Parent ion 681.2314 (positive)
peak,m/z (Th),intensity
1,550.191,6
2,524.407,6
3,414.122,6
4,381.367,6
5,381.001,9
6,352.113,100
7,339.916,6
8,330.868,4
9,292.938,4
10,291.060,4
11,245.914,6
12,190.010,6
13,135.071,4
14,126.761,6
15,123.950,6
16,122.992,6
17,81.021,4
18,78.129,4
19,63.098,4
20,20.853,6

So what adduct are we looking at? [2M+Na]+. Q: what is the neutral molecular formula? C14H20FN3O3S. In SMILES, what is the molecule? CN(C)S(=O)(=O)N1CCN(C(=O)Cc2ccccc2F)CC1. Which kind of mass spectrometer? Bruker timsTOF Pro 2. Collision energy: 20 eV. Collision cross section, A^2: 234.8.
